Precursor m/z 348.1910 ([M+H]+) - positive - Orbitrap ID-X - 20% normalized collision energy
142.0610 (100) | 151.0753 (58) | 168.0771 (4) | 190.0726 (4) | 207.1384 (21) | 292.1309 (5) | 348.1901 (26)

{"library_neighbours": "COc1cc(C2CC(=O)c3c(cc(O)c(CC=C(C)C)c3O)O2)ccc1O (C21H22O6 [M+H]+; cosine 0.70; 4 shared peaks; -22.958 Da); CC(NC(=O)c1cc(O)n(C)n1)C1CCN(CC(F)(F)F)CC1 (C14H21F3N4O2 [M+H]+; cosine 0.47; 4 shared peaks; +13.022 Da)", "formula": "C18H25N3O4", "fragments": "151.0753 C9H11O2+; 142.0610 C5H8N3O2+", "smiles": "CCCCOc1ccc(C(C)NC(=O)c2cc(=O)[nH]n2C)cc1OC"}
